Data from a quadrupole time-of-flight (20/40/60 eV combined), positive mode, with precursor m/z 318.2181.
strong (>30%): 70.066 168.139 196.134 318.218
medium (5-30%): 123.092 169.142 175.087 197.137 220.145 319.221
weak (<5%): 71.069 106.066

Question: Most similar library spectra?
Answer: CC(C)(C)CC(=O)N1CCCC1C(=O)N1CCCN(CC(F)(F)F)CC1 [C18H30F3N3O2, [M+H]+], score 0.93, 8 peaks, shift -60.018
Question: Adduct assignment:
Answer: [M+H]+
Question: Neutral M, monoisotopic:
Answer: 317.2103
Question: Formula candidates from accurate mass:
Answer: C18H27N3O2 (+1.6 ppm), C8H25F2N9O2 (+2.8 ppm), C17H32ClNO2 (-4.2 ppm), C11H24FN9O (+6.4 ppm); 12 CHNOPSFCl formulas within 10 ppm
Question: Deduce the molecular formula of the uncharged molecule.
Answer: C18H27N3O2
Question: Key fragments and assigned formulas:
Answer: 220.145 C12H18N3O+; 196.134 C11H18NO2+; 168.139 C10H18NO+; 123.092 C7H11N2+; 70.066 C4H8N+
Question: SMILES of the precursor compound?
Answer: CCc1cccnc1NC(=O)C1CCCN1C(=O)CC(C)(C)C
